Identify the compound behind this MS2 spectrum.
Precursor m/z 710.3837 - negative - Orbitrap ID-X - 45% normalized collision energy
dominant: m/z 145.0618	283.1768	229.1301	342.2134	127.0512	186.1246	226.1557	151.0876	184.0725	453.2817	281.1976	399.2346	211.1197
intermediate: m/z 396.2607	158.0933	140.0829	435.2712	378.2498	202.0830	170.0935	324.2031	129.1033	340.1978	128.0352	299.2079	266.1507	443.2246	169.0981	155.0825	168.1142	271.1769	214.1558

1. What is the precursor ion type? [M-H]-
2. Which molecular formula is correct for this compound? C31H53N9O10
3. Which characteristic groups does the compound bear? carboxylic acid; amide; primary amine; pyrrolidine
4. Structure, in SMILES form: C(=O)(CNC(=O)C(C)NC(=O)C(NC(=O)CNC(=O)C(CC(C)C)NC(=O)C1CCCN1C(=O)CN)C(C)CC)NC(CCC(N)=O)C(=O)O
5. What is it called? Gplgiagq
